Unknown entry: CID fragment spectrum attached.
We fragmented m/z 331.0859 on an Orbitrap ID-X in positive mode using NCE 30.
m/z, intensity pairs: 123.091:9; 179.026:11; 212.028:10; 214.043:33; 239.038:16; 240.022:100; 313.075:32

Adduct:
[M+H]+
Monoisotopic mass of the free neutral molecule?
330.0787
Precursor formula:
C15H15N4O3S+
Neutral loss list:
H2O (water) to 313.075
Empirical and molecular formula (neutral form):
C15H14N4O3S
In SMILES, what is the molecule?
c1(C(=O)NC(CO)CO)nccnc1-c1nc2ccccc2s1
